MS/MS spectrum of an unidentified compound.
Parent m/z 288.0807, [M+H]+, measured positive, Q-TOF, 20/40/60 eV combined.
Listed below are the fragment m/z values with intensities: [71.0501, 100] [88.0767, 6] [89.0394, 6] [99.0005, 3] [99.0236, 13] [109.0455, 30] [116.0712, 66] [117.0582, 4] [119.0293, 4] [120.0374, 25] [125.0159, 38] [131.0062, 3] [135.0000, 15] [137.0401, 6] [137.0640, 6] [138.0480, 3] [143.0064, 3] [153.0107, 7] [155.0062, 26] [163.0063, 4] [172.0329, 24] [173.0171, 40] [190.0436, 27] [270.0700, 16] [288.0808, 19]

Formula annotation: C13H15ClFNO3
SMILES: O=C(NC(CO)c1cccc(Cl)c1F)C1CCCO1
